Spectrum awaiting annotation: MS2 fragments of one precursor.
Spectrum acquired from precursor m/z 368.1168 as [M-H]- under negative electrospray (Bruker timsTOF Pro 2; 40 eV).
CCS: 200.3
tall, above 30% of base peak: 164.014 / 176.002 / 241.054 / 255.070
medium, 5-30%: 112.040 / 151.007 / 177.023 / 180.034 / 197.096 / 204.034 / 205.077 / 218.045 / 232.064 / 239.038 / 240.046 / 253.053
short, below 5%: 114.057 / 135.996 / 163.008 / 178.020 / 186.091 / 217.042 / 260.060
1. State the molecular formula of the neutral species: C20H20ClN3O2
2. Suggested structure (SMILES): O=C(O)C1CCCN1Cc1nc2cc(Cl)ccc2n1Cc1ccccc1
